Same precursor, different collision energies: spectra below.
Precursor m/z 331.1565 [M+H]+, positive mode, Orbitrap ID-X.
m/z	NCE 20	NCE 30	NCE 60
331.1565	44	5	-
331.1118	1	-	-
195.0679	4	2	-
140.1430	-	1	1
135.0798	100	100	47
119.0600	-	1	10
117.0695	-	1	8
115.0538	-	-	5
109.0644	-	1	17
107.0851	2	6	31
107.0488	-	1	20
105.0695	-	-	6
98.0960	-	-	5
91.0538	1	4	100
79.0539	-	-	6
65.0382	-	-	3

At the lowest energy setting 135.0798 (C9H11O+) is the base peak; at the highest, 91.0538 (C7H7+) is.
1. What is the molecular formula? C19H23ClN2O
2. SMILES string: c1cc(N2CCN(Cc3ccccc3OCC)CC2)ccc1Cl
